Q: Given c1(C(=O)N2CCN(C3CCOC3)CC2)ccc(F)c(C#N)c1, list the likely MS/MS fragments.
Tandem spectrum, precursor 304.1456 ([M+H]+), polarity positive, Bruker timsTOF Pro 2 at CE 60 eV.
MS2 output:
strong (>30%): 100.0187 120.0247 [C7H3FN+] 148.0197 [C8H3FNO+] 148.0311
medium (5-30%): 99.0110 149.0272 [C8H4FNO+]
weak (<5%): 93.0142 [C6H2F+] 138.0354 [C7H5FNO+]
